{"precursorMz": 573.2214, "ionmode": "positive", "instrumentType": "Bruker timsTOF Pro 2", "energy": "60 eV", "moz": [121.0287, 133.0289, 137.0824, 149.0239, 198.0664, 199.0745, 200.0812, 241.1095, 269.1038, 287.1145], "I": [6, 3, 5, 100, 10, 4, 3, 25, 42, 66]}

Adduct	[2M+H]+
Formula	C14H14N4O3
Fragments	287.1145 C14H15N4O3+; 269.1038 C14H13N4O2+; 241.1095 C13H13N4O+; 198.0664 C11H8N3O+; 149.0239 C8H5O3+
Name	3-{3-methyl-5H,6H,7H,8H-[1,2,4]triazolo[4,3-a]pyrazine-7-carbonyl}benzoic acid
Smiles	Cc1nnc2n1CCN(C(=O)c1cccc(C(=O)O)c1)C2
